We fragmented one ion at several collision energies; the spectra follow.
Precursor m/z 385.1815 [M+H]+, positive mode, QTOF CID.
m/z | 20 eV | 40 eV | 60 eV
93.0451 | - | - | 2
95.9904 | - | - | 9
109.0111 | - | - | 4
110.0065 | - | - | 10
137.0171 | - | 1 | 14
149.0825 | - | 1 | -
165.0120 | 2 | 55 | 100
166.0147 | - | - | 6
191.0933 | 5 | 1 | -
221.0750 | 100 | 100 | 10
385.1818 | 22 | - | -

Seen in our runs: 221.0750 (C11H13N2OS+) tops the low-energy scan, 165.0120 (C7H5N2OS+) tops the high-energy scan.
Q: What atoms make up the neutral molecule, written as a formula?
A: C19H24N6OS
Q: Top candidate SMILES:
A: Cc1nn(CC(C)C)c2sc(C(=O)N3CCN(c4ncccn4)CC3)cc12
